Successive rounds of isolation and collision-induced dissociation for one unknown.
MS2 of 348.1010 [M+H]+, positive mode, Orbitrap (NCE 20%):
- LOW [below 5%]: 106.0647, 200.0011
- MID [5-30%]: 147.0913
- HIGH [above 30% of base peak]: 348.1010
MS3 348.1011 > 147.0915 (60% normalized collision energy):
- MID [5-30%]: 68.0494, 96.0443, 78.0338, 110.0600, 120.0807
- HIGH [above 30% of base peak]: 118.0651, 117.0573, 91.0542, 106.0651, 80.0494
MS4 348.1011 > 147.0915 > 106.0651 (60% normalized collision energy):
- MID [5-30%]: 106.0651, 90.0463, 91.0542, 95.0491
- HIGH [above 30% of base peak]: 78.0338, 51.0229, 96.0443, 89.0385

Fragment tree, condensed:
C16H18N3O4S+ -(C7H7NO4S)-> C9H11N2+ -(C2H3N)-> C7H8N+
Question: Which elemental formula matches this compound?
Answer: C16H17N3O4S
Question: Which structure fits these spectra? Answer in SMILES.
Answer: Cc1cccc([N+](=O)[O-])c1S(=O)(=O)N1CCC(c2ccccn2)C1
